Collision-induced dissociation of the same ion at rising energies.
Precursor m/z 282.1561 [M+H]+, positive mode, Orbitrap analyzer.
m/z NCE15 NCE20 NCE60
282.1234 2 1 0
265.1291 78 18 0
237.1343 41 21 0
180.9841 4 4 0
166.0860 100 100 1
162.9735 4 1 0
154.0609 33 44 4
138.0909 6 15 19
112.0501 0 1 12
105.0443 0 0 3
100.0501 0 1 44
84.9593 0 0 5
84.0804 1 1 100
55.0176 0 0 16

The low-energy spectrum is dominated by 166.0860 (C9H12NO2+), the high-energy spectrum by 84.0804 (C5H10N+).
Major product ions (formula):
265.1291 C12H17N4O3+, 237.1343 C11H17N4O2+, 166.0860 C9H12NO2+, 154.0609 C6H8N3O2+, 138.0909 C8H12NO+, 112.0501 C4H6N3O+, 100.0501 C3H6N3O+, 84.0804 C5H10N+
What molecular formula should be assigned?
C12H19N5O3
In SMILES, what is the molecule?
C(CC(=O)N1CCCCC1C(N)=O)n1ncn(C)c1=O
